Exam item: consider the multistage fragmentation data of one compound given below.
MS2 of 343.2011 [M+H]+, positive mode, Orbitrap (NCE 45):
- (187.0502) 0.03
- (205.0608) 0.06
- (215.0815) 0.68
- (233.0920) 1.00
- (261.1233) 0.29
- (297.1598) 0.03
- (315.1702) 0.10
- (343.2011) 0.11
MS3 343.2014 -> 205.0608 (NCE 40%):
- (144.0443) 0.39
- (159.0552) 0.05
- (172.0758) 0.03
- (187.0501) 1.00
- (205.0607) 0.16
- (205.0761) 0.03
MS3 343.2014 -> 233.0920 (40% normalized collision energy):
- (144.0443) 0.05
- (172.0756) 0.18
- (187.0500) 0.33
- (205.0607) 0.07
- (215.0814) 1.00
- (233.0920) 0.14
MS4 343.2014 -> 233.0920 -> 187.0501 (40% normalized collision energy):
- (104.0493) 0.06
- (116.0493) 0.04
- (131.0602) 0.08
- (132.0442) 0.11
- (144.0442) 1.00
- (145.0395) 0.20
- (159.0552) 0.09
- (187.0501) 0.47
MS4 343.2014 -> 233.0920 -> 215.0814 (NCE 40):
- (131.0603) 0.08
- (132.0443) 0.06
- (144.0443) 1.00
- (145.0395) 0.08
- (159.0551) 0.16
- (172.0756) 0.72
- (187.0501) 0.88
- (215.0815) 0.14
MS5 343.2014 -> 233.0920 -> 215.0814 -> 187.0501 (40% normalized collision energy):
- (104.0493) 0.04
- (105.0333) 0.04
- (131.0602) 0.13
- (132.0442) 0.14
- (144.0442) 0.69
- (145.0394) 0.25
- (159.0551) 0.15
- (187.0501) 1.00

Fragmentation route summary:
C20H27N2O3+ -(C8H14)-> C12H13N2O3+ -(C2H6O)-> C10H7N2O2+
C20H27N2O3+ -(C8H14)-> C12H13N2O3+ -(H2O)-> C12H11N2O2+ -(C2H4)-> C10H7N2O2+
{"formula": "C20H26N2O3", "smiles": "CCOC(=O)c1cnc2ccc(OCC)cc2c1NC1CCCCC1"}
